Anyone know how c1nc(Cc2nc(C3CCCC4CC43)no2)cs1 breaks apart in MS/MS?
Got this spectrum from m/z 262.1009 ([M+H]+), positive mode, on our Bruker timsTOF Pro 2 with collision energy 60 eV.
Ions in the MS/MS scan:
strong (>30%): 67.0547 70.9952 77.0387 91.0545 98.0062
medium (5-30%): 79.0542 93.0701 95.0855
CCS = 160.5
